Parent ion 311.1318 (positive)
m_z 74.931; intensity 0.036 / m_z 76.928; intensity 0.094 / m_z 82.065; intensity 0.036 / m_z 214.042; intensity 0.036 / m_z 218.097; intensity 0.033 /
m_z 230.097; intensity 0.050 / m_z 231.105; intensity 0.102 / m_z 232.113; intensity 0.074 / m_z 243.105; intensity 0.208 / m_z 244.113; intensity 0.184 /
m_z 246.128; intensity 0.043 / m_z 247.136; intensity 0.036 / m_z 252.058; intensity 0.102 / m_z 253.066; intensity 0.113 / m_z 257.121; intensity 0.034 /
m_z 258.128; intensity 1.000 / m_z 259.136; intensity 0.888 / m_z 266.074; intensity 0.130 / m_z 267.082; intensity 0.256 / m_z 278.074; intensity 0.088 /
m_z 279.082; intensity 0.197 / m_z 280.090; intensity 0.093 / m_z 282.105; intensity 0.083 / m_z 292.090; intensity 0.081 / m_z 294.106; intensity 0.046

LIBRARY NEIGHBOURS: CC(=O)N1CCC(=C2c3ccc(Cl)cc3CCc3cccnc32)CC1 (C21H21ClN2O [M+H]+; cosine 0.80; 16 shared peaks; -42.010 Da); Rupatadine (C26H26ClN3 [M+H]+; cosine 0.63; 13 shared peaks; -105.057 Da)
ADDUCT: [M+H]+
NEUTRAL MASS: 310.1237
CANDIDATE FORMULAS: C15H20FN2O2P (-0.4 ppm), C13H23FO5S (-1.6 ppm), C19H19ClN2 (+2.7 ppm); 19 CHNOPSFCl formulas within 5 ppm
FORMULA: C19H19ClN2
CLASS: Organoheterocyclic compounds / Benzocycloheptapyridines
SMILES: Clc1ccc2c(c1)CCc1cccnc1C2=C1CCNCC1
NAME: Desloratadine
INSTRUMENT: Orbitrap ID-X
COLLISION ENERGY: 60% (normalized)
